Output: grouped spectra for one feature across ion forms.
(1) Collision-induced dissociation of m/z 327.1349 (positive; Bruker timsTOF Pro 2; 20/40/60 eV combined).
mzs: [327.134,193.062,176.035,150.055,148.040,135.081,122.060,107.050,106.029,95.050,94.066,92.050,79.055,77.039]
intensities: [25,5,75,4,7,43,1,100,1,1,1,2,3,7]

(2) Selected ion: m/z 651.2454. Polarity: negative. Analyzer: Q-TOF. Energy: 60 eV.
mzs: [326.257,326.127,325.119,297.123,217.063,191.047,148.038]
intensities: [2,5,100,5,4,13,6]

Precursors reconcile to 326.1276 from 327.1349 as [M+H]+, 326.1263 from 651.2454 as [2M-H]-.
1. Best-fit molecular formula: C18H18N2O4
2. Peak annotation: from the [M+H]+ precursor, 176.035 C9H6NO3+, 148.040 C8H6NO2+, 135.081 C9H11O+, 107.050 C7H7O+, 77.039 C6H5+
3. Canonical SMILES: CC(Cc1ccc(O)cc1)NC(=O)c1ccc2c(c1)OCC(=O)N2
